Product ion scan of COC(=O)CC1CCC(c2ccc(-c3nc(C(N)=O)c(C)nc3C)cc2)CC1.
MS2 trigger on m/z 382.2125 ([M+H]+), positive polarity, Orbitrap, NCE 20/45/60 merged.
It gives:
short (<5%): 168.0683. medium (5-30%): 67.0539 [C5H7+], 79.0538 [C6H7+], 93.0696 [C7H9+], 105.0696 [C8H9+], 113.0957 [C7H13O+], 123.0801 [C8H11O+], 129.0695 [C10H9+], 193.1013, 195.0917 [C13H11N2+], 195.1166, 237.1274, 259.1230 [C18H15N2+], 261.1393 [C18H17N2+], 337.1913 [C21H25N2O2+], 355.2016. tall (>30%): 81.0695 [C6H9+], 95.0852 [C7H11+], 183.0916 [C12H11N2+], 382.2125 [C22H28N3O3+].
